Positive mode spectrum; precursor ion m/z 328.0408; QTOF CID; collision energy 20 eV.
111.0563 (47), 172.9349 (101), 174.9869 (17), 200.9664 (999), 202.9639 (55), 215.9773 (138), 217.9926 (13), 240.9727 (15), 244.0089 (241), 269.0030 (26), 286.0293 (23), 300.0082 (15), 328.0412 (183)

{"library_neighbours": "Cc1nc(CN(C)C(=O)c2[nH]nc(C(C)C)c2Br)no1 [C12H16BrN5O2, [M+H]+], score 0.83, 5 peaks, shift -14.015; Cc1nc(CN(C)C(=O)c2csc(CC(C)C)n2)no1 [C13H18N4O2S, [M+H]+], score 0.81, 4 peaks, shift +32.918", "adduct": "[M+H]+", "formula": "C11H14BrN5O2", "fragments": "244.0089 C8H11BrN3O+, 215.9773 C6H7BrN3O+, 200.9664 C6H6BrN2O+, 172.9349 C4H2BrN2O+, 111.0563 C5H7N2O+", "name": "4-bromo-1-ethyl-N-[1-(5-methyl-1,2,4-oxadiazol-3-yl)ethyl]-1H-pyrazole-5-carboxamide", "smiles": "CCn1ncc(Br)c1C(=O)NC(C)c1noc(C)n1"}
